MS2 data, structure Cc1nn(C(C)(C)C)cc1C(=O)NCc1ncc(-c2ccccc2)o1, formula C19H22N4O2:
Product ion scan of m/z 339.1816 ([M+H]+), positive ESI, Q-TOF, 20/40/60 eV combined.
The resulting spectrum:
103.0550 54
109.0404 999
158.0609 93
165.1031 381
175.0873 27
283.1198 99
339.1823 25
